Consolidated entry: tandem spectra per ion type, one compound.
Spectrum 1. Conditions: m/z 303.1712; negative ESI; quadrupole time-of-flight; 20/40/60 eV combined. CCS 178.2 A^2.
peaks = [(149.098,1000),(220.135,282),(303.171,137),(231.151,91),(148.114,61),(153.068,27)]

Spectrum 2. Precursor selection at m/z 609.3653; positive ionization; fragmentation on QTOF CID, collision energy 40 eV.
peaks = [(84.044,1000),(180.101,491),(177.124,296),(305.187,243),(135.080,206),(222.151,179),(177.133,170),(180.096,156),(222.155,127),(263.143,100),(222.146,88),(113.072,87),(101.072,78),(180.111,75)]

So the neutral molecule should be 304.1785 from 303.1712 as [M-H]-; 304.1790 from 609.3653 as [2M+H]+.
1. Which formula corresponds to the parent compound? C17H24N2O3
2. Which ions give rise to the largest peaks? from the [M-H]- precursor, 231.151 C14H19N2O-, 220.135 C13H18NO2-, 149.098 C10H13O-, 148.114 C10H14N-
3. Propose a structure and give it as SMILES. Cc1ccc(C(C)C)c(OC(C)C(=O)NC2CNC(=O)C2)c1
